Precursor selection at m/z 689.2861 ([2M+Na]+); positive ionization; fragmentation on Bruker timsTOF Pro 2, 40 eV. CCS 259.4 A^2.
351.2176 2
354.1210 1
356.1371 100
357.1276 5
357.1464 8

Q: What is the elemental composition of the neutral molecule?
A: C17H20FN3O3
